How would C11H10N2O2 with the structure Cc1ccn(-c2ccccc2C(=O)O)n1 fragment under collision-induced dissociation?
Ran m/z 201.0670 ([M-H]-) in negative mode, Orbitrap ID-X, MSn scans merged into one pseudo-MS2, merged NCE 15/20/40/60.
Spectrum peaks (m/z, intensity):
Product m/z	height	ion
40.0190	16
116.0504	100
157.0766	19	C10H9N2-
201.0660	5	C11H9N2O2-
